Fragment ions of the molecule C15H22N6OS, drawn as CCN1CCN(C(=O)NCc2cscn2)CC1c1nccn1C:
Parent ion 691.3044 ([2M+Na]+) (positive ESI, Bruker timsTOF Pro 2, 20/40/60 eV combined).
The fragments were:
**big peaks (>30%)** 357.1472 [C15H22N6NaOS+]
**small peaks (<5%)** 131.0711 217.1469
